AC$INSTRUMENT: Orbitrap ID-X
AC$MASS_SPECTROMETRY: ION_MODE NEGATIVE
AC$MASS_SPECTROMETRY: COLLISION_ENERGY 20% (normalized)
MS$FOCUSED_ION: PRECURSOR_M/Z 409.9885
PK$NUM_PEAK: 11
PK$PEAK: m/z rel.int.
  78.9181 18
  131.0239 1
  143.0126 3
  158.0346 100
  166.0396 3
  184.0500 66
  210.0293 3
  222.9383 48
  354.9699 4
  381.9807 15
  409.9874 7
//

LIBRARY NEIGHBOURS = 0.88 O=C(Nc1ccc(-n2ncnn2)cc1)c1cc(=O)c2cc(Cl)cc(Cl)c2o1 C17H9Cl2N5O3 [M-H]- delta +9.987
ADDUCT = [M-H]-
NEUTRAL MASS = 410.9967
FORMULA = C17H10BrN5O3
FRAGMENTS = 78.9181 Br-
SMILES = O=C(Nc1ccc(-n2cnnn2)cc1)c1cc(=O)c2ccc(Br)cc2o1
NAME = 7-bromo-4-oxo-N-[4-(1H-tetrazol-1-yl)phenyl]-4H-chromene-2-carboxamide
